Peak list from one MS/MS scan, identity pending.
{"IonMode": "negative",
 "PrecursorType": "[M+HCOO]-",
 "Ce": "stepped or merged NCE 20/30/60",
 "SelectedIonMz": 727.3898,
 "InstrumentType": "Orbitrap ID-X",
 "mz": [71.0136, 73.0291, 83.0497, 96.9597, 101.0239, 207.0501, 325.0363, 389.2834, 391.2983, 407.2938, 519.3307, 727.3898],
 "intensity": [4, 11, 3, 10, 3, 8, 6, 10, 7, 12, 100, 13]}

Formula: C36H58O12
Class: Prenol lipids / Triterpenoids
Name: Combreglucoside
Smiles: CC1(C)CCC2(C(=O)OC3OC(CO)C(O)C(O)C3O)CCC3(C)C(=CCC4C5(C)CC(O)C(O)C(C)(CO)C5C(O)CC43C)C2C1O
